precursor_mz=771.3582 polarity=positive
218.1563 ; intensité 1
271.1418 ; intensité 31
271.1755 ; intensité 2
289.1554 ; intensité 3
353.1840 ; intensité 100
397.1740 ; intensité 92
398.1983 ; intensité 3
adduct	[2M+Na]+
neutral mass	374.1842
formula	C20H26N2O5
fragments	397.1740 C20H26N2NaO5+, 353.1840 C19H26N2NaO3+, 271.1418 C14H20N2NaO2+
groups	carboxylic acid; amide; benzene ring; piperidine
smiles	CCOc1ccc(C(=O)N2CCC(NC(=O)C3(C(=O)O)CCC3)CC2)cc1
name	1-{[1-(4-ethoxybenzoyl)piperidin-4-yl]carbamoyl}cyclobutane-1-carboxylic acid
instrument	Bruker timsTOF Pro 2
collision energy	40 eV
ccs	284.2
